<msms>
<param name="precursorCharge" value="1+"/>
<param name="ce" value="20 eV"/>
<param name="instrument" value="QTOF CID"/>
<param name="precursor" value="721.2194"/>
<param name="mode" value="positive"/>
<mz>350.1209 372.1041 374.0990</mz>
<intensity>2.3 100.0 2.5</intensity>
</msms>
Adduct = [2M+Na]+
Neutral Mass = 349.1148
Formula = C18H20FNO3S
